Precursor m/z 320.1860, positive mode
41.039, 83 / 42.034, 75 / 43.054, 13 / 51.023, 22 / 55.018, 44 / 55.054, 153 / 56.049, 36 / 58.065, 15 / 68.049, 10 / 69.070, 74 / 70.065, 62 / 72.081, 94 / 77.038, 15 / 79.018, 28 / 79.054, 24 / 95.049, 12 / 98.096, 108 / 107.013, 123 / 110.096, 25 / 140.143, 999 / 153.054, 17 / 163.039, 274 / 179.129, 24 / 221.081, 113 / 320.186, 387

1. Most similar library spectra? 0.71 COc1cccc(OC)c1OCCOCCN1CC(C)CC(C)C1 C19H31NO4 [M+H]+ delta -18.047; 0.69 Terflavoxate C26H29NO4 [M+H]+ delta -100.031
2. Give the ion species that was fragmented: [M+H]+
3. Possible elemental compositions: C18H25NO4 (+1.1 ppm), C11H22F5N5 (-2.5 ppm), C19H21N5 (-3.0 ppm); 9 CHNOPSFCl formulas within 5 ppm
4. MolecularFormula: C18H25NO4
5. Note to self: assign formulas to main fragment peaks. 221.081 C12H13O4+, 163.039 C9H7O3+, 140.143 C9H18N+, 107.013 C6H3O2+, 98.096 C6H12N+, 72.081 C4H10N+, 55.054 C4H7+, 41.039 C3H5+
6. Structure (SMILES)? CC1CCN(CC(C)OC(=O)c2ccc3c(c2)OCCO3)CC1
7. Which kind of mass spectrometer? Orbitrap ID-X, MSn scans merged into one pseudo-MS2
8. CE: NCE 20/30/40/60 merged
